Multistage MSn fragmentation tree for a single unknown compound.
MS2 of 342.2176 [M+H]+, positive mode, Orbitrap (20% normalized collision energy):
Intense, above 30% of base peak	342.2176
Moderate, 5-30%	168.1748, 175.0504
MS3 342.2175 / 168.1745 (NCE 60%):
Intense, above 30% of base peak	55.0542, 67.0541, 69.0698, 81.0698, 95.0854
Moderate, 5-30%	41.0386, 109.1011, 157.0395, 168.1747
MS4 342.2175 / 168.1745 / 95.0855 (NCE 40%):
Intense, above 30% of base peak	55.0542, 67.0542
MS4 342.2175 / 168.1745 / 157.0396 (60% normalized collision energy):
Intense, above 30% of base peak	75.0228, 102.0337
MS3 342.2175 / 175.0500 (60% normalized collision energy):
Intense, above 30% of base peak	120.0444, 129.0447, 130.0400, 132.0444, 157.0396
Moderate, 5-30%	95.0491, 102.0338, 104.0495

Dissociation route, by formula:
C20H28N3O2+, minus C9H6N2O2 gives C11H22N+, minus C4H11N gives C7H11+
C20H28N3O2+, minus C11H21N gives C9H7N2O2+
FORMULA: C20H27N3O2
SMILES: O=C1NCc2c(NC(=O)N3CCCC4(CCCCC4)CC3)cccc21
